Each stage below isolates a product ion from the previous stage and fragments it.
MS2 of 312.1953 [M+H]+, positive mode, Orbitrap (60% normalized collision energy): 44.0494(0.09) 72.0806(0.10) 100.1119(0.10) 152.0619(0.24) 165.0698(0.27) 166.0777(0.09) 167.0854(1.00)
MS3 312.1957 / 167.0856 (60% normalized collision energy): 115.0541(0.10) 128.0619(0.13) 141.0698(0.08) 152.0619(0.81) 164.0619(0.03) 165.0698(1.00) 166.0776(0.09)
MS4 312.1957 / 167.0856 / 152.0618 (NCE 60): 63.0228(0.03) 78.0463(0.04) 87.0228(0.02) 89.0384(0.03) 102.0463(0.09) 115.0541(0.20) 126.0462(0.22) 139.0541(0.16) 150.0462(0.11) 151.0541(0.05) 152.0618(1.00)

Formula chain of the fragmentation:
C20H26NO2+, minus C7H15NO2 gives C13H11+, minus CH3 gives C12H8+
Formula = C20H25NO2
Class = Benzene and substituted derivatives / Diphenylmethanes
Smiles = C(CN(CC)CC)OC(=O)C(c1ccccc1)c1ccccc1
Name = adiphenine
